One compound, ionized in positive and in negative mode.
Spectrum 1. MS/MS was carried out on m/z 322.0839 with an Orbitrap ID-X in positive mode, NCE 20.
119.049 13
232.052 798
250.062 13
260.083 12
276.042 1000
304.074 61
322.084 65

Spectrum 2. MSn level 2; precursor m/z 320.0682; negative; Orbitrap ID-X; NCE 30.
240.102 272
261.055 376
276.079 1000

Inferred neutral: 321.0766 from 322.0839 as [M+H]+; 321.0755 from 320.0682 as [M-H]-
Which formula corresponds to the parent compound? C16H16ClNO4. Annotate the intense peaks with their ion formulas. from the [M+H]+ precursor, 304.074 C16H15ClNO3+; 276.042 C14H11ClNO3+; 232.052 C13H11ClNO+. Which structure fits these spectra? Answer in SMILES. CCOC(=O)c1cc(-c2cc(Cl)ccc2C(=O)O)n(C)c1C.
